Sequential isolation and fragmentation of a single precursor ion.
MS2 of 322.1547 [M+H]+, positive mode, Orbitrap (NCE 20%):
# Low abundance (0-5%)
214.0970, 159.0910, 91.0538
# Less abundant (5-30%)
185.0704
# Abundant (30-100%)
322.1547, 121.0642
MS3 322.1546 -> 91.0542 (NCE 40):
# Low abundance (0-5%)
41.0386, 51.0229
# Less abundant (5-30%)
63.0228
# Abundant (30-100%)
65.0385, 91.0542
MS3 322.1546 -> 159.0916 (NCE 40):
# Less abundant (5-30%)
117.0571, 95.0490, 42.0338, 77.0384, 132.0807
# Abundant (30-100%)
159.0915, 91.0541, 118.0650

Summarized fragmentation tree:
C19H20N3O2+ -(C12H13N3O2)-> C7H7+
C19H20N3O2+ -(C9H9NO2)-> C10H11N2+
FORMULA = C19H19N3O2
SMILES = COc1ccccc1CNC(=O)c1cc(C)nn1-c1ccccc1
